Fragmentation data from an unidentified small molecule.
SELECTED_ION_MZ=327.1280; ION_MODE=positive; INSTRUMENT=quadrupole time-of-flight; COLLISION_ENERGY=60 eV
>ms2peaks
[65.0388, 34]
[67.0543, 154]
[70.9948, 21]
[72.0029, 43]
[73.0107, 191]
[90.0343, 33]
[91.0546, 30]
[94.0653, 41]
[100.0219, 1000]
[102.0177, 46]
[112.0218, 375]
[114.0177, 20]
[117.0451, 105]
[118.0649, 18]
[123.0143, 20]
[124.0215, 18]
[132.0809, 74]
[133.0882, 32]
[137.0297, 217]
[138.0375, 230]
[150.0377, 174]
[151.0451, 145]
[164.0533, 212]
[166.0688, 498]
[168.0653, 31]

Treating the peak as [M+H]+ leaves a neutral of 327.1280 - 1.0073 = 326.1207 Da.
Accurate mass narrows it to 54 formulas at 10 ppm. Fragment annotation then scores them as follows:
C14H19FN4O2S -1.7 ppm, 100%
C17H18N4OS +1.8 ppm, 97%
C10H15FN10S +6.5 ppm, 97%
Tie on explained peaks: C17H18N4OS vs C14H19FN4O2S. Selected C17H18N4OS at +1.8 ppm, RDBE 11.
Main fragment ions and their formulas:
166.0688 C9H12NS+, loss of C8H7N3O
164.0533 C9H10NS+, loss of C8H9N3O
150.0377 C8H8NS+, loss of C9H11N3O
138.0375 C7H8NS+, loss of C10H11N3O
137.0297 C7H7NS+, loss of C10H12N3O
112.0218 C5H6NS+, loss of C12H13N3O
100.0219 C4H6NS+, loss of C13H13N3O
Fragment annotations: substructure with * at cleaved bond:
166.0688 *C1(c2nc(C)cs2)CCCC1
164.0533 *C1(c2nc(C)cs2)CCCC1
150.0377 *c1csc(C2(*)CCCC2)n1
100.0219 *c1nc(C)cs1
Structure: Cc1csc(C2(NC(=O)c3ccc(C#N)c(C)n3)CCCC2)n1 (C17H18N4OS).
